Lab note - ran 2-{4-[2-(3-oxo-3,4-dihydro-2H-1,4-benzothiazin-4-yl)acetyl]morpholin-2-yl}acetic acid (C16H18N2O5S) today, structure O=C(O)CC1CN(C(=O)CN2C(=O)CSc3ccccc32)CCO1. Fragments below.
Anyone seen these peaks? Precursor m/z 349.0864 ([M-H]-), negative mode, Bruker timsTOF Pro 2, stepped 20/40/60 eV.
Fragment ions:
116.051 49 C8H6N-
134.007 458 C7H4NS-
136.023 767 C7H6NS-
144.046 152 C9H6NO-
144.067 177 C6H10NO3-
148.023 98 C8H6NS-
150.038 239 C8H8NS-
162.002 304 C8H4NOS-
164.018 158 C8H6NOS-
176.017 127 C9H6NOS-
178.033 146 C9H8NOS-
204.012 316 C10H6NO2S-
222.023 999
265.066 114 C12H13N2O3S-
305.096 53 C15H17N2O3S-
349.087 903 C16H17N2O5S-
